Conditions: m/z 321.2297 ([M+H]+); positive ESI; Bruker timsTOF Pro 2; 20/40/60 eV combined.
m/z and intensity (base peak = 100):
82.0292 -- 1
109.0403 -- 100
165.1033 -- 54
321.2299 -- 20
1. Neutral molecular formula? C17H28N4O2
2. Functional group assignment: amide; tertiary amine; piperazine; pyrazole
3. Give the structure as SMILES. Cc1nn(C(C)(C)C)cc1C(=O)N1CCN(C)C2(CCOC2)C1
